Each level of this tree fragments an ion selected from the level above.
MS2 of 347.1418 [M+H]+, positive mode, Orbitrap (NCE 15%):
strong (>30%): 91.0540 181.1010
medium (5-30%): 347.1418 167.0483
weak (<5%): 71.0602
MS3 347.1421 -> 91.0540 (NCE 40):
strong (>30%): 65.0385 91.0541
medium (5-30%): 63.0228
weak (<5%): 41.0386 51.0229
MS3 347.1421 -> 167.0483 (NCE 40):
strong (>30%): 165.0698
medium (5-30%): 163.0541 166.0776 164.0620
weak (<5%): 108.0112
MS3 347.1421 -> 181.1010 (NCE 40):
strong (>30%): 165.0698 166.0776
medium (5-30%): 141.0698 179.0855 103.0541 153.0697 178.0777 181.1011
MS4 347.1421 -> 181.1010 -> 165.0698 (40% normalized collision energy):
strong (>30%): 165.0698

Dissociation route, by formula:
C18H23N2O3S+ -(C11H16N2O3S)-> C7H7+
C18H23N2O3S+ -(C14H12)-> C4H11N2O3S+
Neutral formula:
C18H22N2O3S
Candidate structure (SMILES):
CN(Cc1ccccc1)C(=O)CN(Cc1ccccc1)S(C)(=O)=O
